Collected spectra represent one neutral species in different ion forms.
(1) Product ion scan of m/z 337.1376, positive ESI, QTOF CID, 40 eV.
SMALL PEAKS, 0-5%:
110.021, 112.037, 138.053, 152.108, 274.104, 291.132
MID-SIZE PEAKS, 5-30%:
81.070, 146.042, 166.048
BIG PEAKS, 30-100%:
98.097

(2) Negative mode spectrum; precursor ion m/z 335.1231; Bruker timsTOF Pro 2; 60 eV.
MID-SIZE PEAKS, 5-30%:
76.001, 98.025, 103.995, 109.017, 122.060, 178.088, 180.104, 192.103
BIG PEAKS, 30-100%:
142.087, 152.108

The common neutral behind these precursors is 336.1303 from 337.1376 as [M+H]+; 336.1304 from 335.1231 as [M-H]-.
formula	C14H19F3N2O4
fragments	from the [M-H]- precursor, 192.103 C11H14NO2-; 152.108 C9H14NO-; 142.087 C7H12NO2-; 103.995 C3F2NO-; 98.025 C4H4NO2-
smiles	O=C(NC1(C(=O)O)CCCCC1)C1CC(=O)N(CC(F)(F)F)C1
